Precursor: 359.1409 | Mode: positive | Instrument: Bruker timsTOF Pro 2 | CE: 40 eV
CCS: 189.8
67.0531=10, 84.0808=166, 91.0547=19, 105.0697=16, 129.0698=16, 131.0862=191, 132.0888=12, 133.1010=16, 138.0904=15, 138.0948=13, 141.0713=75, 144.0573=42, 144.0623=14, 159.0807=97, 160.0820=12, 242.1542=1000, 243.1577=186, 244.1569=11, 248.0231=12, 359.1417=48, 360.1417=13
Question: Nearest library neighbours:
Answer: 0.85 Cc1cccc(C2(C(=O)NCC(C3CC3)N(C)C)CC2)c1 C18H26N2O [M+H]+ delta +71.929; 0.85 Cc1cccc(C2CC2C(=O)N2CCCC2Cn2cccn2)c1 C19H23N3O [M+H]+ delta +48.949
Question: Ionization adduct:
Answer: [M+Na]+
Question: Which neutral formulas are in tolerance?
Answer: C15H18F2N6O (+2.0 ppm), C17H24N2O3S (+2.7 ppm), C13H24N2O8 (-4.7 ppm); 50 CHNOPSFCl formulas within 10 ppm
Question: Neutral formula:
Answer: C17H24N2O3S
Question: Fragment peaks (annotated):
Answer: 242.1542 C16H20NO+, 159.0807 C11H11O+, 144.0573 C10H8O+, 131.0862 C10H11+, 84.0808 C5H10N+
Question: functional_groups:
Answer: amide, sulfonamide, benzene ring, pyrrolidine
Question: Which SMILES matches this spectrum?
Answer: CNS(=O)(=O)CC1CCCN1C(=O)C1CC1c1ccccc1C
